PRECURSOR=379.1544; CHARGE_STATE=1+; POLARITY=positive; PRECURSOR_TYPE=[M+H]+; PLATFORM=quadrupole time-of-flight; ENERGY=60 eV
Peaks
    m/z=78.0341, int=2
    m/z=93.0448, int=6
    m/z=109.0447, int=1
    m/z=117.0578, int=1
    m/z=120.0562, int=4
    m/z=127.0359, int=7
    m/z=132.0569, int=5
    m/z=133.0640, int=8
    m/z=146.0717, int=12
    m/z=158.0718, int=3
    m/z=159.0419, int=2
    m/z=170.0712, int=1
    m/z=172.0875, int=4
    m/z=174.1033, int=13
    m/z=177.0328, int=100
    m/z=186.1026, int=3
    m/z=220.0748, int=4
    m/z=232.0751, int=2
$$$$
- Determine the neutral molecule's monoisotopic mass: 378.1468
- PRECURSOR_FORMULA: C19H19F4N4+
- List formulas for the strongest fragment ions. 177.0328 C8H5F4+; 174.1033 C10H12N3+; 146.0717 C8H8N3+; 133.0640 C7H7N3+; 127.0359 C7H5F2+
- What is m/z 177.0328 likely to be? C8H5F4+
- Identify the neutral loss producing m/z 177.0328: C11H14N4
- Formula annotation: C19H18F4N4
- Compute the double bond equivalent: 11
- Functional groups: tertiary amine, benzene ring, pyridine, piperidine, trifluoromethyl, aryl fluoride
- Structure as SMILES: Fc1cc(CN2CCCC(c3nnc4ccccn34)C2)cc(C(F)(F)F)c1
